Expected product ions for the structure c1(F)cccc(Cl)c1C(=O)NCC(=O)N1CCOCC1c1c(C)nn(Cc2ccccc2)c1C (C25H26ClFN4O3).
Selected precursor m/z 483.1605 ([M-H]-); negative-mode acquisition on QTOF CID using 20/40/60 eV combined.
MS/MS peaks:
# over 30%
136.0646, 227.1200, 353.1630 [C19H21N4O3-]
# 5 to 30%
100.0041, 128.9913 [C6H3ClF-], 483.1608 [C25H25ClFN4O3-]
CCS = 211.3
